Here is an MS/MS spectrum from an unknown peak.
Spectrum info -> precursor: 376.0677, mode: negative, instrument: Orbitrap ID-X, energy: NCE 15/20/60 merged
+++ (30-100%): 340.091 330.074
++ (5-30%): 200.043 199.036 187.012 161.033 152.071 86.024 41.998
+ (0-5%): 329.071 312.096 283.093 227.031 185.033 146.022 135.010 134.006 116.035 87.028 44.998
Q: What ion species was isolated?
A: [M+Cl]-
Q: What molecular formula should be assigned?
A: C15H14F3N3O3
Q: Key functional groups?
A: amide; pyridine; trifluoromethyl
Q: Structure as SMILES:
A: O=C(Nc1ccc(C(F)(F)F)nc1)c1coc(C2CCOCC2)n1
